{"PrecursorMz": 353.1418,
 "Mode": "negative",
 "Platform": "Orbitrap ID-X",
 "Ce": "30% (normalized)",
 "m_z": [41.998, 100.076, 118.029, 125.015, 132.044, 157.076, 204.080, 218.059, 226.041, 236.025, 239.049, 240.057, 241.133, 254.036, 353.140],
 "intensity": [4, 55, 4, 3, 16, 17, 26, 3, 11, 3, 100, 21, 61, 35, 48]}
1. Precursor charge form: [M-H]-
2. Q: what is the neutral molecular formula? C21H23ClN2O
3. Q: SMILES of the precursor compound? CC(C)CC(=O)NCC(c1ccccc1Cl)c1c[nH]c2ccccc12
4. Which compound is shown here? N-[2-(2-chlorophenyl)-2-(1H-indol-3-yl)ethyl]-3-methylbutanamide
